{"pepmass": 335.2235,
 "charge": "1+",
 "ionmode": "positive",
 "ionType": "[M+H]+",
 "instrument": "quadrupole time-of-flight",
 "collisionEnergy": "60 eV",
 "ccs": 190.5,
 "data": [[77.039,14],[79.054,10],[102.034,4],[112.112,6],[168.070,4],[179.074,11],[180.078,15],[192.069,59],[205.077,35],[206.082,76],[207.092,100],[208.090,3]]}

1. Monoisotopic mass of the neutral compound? 334.2157
2. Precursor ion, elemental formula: C21H27N4+
3. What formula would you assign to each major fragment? 207.092 C14H11N2+, 206.082 C14H10N2+, 205.077 C14H9N2+, 192.069 C13H8N2+, 77.039 C6H5+
4. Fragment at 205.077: C14H9N2+
5. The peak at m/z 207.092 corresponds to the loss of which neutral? C7H16N2
6. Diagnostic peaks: 77.039 = phenyl
7. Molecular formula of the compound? C21H26N4
8. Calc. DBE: 11
9. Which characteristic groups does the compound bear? secondary amine, tertiary amine, benzene ring, piperidine, imidazole
10. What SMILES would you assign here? CCN1CCC(NCc2ccc(-n3cnc4ccccc43)cc2)CC1
11. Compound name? N-{[4-(1H-1,3-benzodiazol-1-yl)phenyl]methyl}-1-ethylpiperidin-4-amine
